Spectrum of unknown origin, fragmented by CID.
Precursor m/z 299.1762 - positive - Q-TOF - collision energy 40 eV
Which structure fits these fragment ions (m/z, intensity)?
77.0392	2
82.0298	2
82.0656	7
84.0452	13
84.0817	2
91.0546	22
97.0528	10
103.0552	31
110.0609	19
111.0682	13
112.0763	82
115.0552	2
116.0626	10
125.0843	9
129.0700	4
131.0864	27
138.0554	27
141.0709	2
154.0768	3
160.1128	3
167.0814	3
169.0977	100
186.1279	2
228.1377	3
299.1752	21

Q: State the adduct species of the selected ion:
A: [M+H]+
Q: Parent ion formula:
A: C18H23N2O2+
Q: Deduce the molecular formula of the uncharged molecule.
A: C18H22N2O2
Q: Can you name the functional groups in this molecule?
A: amide, benzene ring
Q: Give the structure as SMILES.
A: CCc1nc(C)c(C(=O)N(C)CC2(c3ccccc3)CC2)o1
